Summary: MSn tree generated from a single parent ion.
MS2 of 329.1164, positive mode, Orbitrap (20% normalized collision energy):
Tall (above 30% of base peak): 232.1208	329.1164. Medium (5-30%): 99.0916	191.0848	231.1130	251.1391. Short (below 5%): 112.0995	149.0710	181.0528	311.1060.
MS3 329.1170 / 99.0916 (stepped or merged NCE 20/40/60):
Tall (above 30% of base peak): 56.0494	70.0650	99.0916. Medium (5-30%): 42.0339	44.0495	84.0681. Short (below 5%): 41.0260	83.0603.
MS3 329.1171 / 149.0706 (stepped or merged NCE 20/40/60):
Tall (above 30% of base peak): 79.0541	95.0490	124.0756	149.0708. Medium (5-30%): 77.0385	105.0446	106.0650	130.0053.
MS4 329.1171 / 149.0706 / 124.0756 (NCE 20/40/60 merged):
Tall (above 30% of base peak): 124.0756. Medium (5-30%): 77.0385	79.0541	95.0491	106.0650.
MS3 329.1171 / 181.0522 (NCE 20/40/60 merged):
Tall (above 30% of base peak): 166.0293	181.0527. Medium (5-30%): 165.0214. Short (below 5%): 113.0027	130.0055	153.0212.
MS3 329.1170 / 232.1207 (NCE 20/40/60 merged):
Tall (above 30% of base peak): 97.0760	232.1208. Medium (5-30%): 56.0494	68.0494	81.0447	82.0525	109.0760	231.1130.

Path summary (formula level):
C14H21N2O5S+, minus C9H10O5S gives C5H11N2+
C14H21N2O5S+, minus CH5O3S gives C13H16N2O2+
1. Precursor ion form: [M+H]+
2. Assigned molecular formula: C14H20N2O5S
3. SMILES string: C1CN(CCOc2cccc(C(=O)O)c2)CCN1S(C)(=O)=O
